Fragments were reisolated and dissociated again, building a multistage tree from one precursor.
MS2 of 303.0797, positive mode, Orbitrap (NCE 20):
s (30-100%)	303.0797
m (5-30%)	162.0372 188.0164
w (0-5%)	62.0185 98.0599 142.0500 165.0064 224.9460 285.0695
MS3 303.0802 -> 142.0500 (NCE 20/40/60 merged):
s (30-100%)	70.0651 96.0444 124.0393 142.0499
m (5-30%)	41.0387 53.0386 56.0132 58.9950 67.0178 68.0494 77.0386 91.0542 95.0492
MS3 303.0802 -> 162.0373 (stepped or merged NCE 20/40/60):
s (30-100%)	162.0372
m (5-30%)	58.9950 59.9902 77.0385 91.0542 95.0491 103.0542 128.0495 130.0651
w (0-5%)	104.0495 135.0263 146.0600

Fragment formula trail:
C15H15N2O3S+ -(C9H7NS)-> C6H8NO3+
C15H15N2O3S+ -(C6H7NO3)-> C9H8NS+
{"adduct": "[M+H]+", "formula": "C15H14N2O3S", "smiles": "O=C(O)C1CCN(C(=O)c2cc(-c3ccccc3)ns2)C1", "name": "1-(3-phenyl-1,2-thiazole-5-carbonyl)pyrrolidine-3-carboxylic acid"}
